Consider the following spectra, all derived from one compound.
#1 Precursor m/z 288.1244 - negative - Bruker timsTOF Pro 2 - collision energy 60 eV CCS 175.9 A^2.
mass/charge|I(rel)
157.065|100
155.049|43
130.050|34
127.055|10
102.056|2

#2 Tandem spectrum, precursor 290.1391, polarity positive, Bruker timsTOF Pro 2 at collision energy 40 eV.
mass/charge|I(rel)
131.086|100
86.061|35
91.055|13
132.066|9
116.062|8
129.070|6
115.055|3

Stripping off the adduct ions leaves 289.1317 from 288.1244 as [M-H]-; 289.1318 from 290.1391 as [M+H]+.
Composition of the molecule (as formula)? C16H19NO4. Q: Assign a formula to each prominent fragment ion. from the [M+H]+ precursor, 132.066 C5H10NO3+, 131.086 C10H11+, 116.062 C9H8+, 91.055 C7H7+, 86.061 C4H8NO+. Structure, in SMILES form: O=C(O)C1COCCN1C(=O)Cc1ccc2c(c1)CCC2. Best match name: 4-[2-(2,3-dihydro-1H-inden-5-yl)acetyl]morpholine-3-carboxylic acid.
